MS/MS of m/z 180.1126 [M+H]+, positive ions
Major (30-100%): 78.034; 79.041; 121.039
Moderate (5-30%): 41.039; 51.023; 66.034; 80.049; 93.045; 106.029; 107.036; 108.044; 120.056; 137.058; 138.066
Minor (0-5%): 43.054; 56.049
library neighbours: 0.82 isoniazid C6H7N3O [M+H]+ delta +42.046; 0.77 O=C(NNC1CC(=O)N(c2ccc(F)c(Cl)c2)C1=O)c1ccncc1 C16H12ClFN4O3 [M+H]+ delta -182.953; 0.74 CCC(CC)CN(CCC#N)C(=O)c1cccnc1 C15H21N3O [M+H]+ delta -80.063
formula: C9H13N3O
fragments: 121.039 C6H5N2O+, 93.045 C5H5N2+, 80.049 C5H6N+, 79.041 C5H5N+, 78.034 C5H4N+
class: Organoheterocyclic compounds > Pyridines and derivatives > Pyridinecarboxylic acids and derivatives
groups: amide, pyridine
smiles: CC(C)NNC(=O)c1ccncc1
name: iproniazid
instrument: Orbitrap ID-X
collision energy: 60% (normalized)
